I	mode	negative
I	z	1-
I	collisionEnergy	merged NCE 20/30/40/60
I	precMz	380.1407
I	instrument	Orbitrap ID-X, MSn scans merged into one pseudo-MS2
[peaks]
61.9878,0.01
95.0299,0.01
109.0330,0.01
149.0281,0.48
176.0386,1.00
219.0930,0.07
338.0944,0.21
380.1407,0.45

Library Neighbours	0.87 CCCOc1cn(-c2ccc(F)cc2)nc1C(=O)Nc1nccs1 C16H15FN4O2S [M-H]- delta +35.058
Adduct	[M-H]-
Formula	C21H20FN3O3
Fragments	338.0944 C18H13FN3O3-; 176.0386 C9H5FN2O-
Smiles	O=C(C)c1cccc(NC(=O)c2nn(-c3ccc(F)cc3)cc2OCCC)c1
